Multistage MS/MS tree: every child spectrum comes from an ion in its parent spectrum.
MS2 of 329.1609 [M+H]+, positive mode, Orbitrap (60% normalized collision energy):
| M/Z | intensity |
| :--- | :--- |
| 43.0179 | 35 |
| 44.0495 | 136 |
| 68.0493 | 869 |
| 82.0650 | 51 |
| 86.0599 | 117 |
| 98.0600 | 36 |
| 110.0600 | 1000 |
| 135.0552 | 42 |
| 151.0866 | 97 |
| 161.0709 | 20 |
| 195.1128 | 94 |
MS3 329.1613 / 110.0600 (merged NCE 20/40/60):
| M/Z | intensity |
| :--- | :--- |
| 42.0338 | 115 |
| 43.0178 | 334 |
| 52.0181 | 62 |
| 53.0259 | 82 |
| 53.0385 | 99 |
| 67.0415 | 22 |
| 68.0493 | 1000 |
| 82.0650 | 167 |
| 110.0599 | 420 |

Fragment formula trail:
C17H21N4O3+, minus C11H13N3O2 gives C6H8NO+
Question: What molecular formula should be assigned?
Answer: C17H20N4O3
Question: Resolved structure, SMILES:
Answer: Cc1noc(C)c1CCC(=O)NCCn1cc(-c2ccco2)cn1
